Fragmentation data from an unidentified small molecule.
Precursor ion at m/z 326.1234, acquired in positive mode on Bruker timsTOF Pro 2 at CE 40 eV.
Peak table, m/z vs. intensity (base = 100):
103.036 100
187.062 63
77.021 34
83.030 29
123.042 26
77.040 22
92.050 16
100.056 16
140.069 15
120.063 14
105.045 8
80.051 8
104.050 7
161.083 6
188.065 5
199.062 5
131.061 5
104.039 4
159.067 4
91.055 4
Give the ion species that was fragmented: [M+H]+
Give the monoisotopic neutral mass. 325.1150
Report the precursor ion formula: C14H15F3N5O+
State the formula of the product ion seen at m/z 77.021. C3H3F2+
Identify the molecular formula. C14H14F3N5O
IHD? 9
Structure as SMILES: c1ccccc1-n1ncc(NC(=O)NCC2CC2C(F)(F)F)n1
